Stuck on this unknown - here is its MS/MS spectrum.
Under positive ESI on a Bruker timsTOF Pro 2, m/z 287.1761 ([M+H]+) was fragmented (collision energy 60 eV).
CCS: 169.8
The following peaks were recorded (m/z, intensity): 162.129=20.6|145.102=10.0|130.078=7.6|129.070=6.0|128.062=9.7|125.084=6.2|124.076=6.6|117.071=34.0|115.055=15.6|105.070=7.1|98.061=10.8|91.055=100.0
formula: C17H22N2O2
name: 4-(3-benzylpyrrolidine-1-carbonyl)-1-methylpyrrolidin-2-one
smiles: CN1CC(C(=O)N2CCC(Cc3ccccc3)C2)CC1=O
